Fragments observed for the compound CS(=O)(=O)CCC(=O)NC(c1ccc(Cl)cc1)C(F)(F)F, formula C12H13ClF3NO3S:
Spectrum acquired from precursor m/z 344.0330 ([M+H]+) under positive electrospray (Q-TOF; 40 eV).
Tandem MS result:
tall (30-100%): 193.004; 143.006 | medium (5-30%): 73.029; 135.012 | short (0-5%): 109.046
